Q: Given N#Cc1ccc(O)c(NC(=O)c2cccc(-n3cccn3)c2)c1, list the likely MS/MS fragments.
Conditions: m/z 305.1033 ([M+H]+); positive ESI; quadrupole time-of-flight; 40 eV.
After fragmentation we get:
105.046[3]
116.050[25]
117.046[5]
133.041[2]
142.054[7]
143.061[100]
171.056[50]
